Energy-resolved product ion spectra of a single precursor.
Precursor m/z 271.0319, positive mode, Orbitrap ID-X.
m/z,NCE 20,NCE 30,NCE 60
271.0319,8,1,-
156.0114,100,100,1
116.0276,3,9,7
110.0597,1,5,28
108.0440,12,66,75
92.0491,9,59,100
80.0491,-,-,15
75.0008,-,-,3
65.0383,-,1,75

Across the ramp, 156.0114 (C6H6NO2S+) is the base peak at the low end and 92.0491 (C6H6N+) at the high end.
Ionization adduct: [M+H]+. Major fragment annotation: 156.0114 C6H6NO2S+, 92.0491 C6H6N+. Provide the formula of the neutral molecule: C9H10N4O2S2. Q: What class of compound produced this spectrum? Benzenoids > Benzene and substituted derivatives > Benzenesulfonamides. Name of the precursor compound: sulfamethizole. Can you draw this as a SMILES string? Cc1nnc(NS(=O)(=O)c2ccc(N)cc2)s1.
